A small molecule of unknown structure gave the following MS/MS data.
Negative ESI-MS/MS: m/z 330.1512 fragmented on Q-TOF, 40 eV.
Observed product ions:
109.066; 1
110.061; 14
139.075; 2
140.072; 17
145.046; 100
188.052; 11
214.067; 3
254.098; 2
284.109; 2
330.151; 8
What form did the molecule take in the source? [M-H]-
From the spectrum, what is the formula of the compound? C19H22FNO3
Functional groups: amide, alcohol, benzene ring, aryl fluoride
Tentative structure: O=C(NC(CCO)C1CCOCC1)c1ccc(F)c2ccccc12
